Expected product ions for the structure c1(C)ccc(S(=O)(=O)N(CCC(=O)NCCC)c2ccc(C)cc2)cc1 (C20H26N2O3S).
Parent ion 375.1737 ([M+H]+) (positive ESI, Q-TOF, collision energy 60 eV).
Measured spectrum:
tall (> 30 %): [120.081]
medium (5–30 %): [91.055, 119.073]
short (≤ 5 %): [93.070, 118.066, 132.081]
Ion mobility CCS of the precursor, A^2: 189.4
